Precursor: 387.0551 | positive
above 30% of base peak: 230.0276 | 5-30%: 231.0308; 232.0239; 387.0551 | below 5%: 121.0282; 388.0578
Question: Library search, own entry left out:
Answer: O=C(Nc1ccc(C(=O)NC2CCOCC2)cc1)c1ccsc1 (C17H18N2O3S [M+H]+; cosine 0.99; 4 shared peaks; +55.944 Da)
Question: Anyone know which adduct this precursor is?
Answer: [M+H]+
Question: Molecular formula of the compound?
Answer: C19H15ClN2O3S
Question: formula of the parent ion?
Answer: C19H16ClN2O3S+
Question: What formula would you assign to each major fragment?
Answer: 230.0276 C12H8NO2S+
Question: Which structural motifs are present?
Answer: amide; methoxy; benzene ring; thiophene; aryl chloride
Question: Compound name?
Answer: N-{4-[(5-chloro-2-methoxyphenyl)carbamoyl]phenyl}thiophene-2-carboxamide
Question: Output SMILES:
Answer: COc1ccc(Cl)cc1NC(=O)c1ccc(NC(=O)c2cccs2)cc1
Question: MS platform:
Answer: Bruker timsTOF Pro 2
Question: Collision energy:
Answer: 20 eV
Question: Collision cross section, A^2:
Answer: 197.9
